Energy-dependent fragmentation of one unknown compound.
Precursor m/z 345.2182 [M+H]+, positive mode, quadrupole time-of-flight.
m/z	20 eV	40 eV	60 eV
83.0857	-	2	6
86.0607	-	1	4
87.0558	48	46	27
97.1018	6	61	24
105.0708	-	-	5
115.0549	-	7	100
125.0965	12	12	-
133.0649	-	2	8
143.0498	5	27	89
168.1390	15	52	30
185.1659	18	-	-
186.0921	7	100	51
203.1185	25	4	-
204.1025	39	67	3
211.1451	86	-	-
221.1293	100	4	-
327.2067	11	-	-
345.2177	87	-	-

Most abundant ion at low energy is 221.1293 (C12H17N2O2+); at high energy it is 115.0549 (C9H7+).
1. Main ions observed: 327.2067 C20H27N2O2+; 221.1293 C12H17N2O2+; 211.1451 C11H19N2O2+; 204.1025 C12H14NO2+; 203.1185 C12H15N2O+; 186.0921 C12H12NO+; 185.1659 C10H21N2O+; 168.1390 C10H18NO+
2. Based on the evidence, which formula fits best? C20H28N2O3
3. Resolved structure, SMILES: O=C(CC1CCCCC1)NCCNC(=O)C1(O)Cc2ccccc2C1
